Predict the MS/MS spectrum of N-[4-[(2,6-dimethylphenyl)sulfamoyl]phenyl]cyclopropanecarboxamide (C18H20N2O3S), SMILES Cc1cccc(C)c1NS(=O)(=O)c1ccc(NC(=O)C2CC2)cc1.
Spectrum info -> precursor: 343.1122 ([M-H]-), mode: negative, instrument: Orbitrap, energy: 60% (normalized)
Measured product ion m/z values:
  63.962,3 [O2S-]
  92.050,7 [C6H6N-]
  120.081,4 [C8H10N-]
  122.024,8
  159.068,14 [C10H9NO-]
  160.076,100 [C10H10NO-]
  175.063,5
  176.071,5
  224.038,16 [C10H10NO3S-]
